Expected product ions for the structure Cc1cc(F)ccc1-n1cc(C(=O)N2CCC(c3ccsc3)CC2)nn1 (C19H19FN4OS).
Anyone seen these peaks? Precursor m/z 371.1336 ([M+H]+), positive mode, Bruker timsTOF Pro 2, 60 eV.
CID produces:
strong (>30%): 97.0111 109.0450 135.0482 148.0563 178.0667
medium (5-30%): 103.0547 123.0612 128.0492 130.0658 133.0450 150.0714 158.0597 160.0560 163.0432 176.0512 177.0586
Collision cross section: 192.9
